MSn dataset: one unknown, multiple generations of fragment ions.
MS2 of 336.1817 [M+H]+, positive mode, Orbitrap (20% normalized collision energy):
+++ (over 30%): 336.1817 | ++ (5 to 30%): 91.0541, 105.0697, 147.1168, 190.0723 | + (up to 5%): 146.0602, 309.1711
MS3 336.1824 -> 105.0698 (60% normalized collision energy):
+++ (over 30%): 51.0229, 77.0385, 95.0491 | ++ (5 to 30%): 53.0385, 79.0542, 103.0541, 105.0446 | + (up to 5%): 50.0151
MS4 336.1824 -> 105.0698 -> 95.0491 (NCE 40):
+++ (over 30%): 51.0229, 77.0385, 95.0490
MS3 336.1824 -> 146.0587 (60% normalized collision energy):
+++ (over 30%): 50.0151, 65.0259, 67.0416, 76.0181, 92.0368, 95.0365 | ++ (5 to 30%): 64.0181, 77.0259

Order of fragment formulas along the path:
C19H22N5O+ -(C12H16NO)-> C7H6N4+
formula: C19H21N5O
smiles: CC(C)(C)C(NC(=O)c1ccnc(-n2cncn2)c1)c1ccccc1
